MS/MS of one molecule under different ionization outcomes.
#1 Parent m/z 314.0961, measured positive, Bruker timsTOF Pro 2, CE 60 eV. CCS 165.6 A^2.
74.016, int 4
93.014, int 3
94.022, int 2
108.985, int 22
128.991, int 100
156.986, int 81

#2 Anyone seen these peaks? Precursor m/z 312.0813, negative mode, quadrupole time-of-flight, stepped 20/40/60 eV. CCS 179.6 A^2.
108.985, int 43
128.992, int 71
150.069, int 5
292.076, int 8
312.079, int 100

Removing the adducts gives 313.0888 from 314.0961 as [M+H]+; 313.0886 from 312.0813 as [M-H]-.
Identify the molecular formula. C15H17ClFNO3
Peak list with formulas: from the [M+H]+ precursor, 156.986 C7H3ClFO+; 128.991 C6H3ClF+
Elucidated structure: O=C(O)CCC1CCCCN1C(=O)c1ccc(Cl)cc1F
